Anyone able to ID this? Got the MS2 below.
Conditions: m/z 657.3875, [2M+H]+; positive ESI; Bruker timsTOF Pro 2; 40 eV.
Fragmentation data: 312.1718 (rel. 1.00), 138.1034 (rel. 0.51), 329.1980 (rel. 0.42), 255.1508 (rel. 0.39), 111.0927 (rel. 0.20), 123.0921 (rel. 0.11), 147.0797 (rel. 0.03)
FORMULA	C18H24N4O2
SMILES	c12c(OC)cccc1C(N)(C(=O)NCc1cn(C)nc1CC)CC2
